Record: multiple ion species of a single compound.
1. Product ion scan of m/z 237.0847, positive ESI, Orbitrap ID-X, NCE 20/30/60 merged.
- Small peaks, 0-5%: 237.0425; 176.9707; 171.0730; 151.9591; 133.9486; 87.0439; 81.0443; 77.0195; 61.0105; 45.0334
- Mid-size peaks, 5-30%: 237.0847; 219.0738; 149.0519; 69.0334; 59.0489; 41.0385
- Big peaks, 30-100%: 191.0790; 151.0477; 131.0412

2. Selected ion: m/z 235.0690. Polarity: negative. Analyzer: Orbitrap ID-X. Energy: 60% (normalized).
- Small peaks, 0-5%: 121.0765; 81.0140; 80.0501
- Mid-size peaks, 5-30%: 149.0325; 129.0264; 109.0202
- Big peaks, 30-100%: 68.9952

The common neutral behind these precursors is 236.0774 from 237.0847 as [M+H]+, 236.0763 from 235.0690 as [M-H]-.
1. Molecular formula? C9H11F3N2O2
2. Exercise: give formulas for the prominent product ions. from the [M+H]+ precursor, 191.0790 C8H10F3N2+; 151.0477 C5H6F3N2+; 131.0412 C5H5F2N2+; 69.0334 C4H5O+; 59.0489 C3H7O+
3. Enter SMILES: O=C(O)C(C)(C)n1cc(C)c(C(F)(F)F)n1
